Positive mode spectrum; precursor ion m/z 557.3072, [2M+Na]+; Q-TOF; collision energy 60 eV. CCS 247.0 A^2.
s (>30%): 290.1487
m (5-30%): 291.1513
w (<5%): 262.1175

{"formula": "C13H21N3O3", "smiles": "CCOC(=O)c1cn(C)nc1NC(=O)CC(C)(C)C"}
